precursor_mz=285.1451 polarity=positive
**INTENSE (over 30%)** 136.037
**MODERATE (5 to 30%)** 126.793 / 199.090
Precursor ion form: [M+NH4]+
What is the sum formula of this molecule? C13H17NO5
What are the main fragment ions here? 136.037 C7H6NO2+
Total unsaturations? 6
Structure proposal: COCC(=O)Nc1cc(C(=O)O)ccc1OC(C)C
MS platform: Bruker timsTOF Pro 2
CE: 20 eV
CCS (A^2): 245.6
